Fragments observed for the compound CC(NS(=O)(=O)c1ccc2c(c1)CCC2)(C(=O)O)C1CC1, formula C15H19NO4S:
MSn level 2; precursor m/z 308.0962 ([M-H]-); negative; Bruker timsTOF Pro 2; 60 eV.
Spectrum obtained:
mz,intensity,formula
63.9630,33,O2S-
78.9738,33,HNO2S-
79.9820,34,H2NO2S-
117.0704,14,C9H9-
130.0660,73,
132.0820,100,
133.0664,8,
196.0432,66,C9H10NO2S-
CCS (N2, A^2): 173.6
